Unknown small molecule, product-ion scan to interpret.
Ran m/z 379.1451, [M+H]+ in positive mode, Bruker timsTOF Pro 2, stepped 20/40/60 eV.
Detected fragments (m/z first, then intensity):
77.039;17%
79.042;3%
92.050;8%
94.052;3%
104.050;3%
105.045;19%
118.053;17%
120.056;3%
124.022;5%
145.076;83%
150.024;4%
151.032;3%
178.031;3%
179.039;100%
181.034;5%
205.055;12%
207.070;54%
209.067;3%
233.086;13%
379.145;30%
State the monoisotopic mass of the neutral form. 378.1375
Product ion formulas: 207.070 C9H11N4S+; 179.039 C7H7N4S+; 77.039 C6H5+
Which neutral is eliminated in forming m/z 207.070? C9H8N4
Substructure-indicative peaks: 77.039 = phenyl
Formula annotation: C18H18N8S
Rings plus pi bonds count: 14
Groups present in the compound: thioether, benzene ring, pyridine
Translate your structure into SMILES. CCn1c(SC(C)c2nnnn2-c2ccccc2)nnc1-c1ccncc1
